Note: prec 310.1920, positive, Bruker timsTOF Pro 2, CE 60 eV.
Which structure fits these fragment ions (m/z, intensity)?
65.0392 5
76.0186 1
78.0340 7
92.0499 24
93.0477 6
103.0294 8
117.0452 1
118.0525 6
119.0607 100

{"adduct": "[M+H]+", "neutral_mass": "309.1841", "precursor_ion": "C19H24N3O+", "fragments": "119.0607 C7H7N2+, 103.0294 C6H3N2+, 92.0499 C6H6N+", "formula": "C19H23N3O", "rdbe": "10", "groups": "alcohol; tertiary amine; nitrile; benzene ring; piperidine", "smiles": "Cn1cc(CN2CCC(c3ccccc3)C(CO)C2)cc1C#N"}
